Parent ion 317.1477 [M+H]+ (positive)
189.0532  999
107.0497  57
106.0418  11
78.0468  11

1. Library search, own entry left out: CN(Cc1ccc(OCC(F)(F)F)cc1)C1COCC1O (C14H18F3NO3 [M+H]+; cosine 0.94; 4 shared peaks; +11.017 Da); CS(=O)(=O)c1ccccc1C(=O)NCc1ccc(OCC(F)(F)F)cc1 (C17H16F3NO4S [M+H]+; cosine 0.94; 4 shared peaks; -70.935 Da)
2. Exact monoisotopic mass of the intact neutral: 316.1399
3. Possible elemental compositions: C7H22Cl2N10 (-0.5 ppm), C15H19F3N2O2 (+1.8 ppm), C11H21N6O3P (-2.7 ppm), C12H21ClN6O2 (-3.3 ppm); 42 CHNOPSFCl formulas within 10 ppm
4. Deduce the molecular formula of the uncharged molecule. C15H19F3N2O2
5. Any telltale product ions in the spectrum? 107.0497 = hydroxybenzyl
6. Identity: 3-({[4-(2,2,2-trifluoroethoxy)phenyl]methyl}amino)azepan-2-one
7. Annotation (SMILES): O=C1NCCCCC1NCc1ccc(OCC(F)(F)F)cc1
8. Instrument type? Bruker timsTOF Pro 2
9. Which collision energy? 40 eV
10. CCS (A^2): 174.9
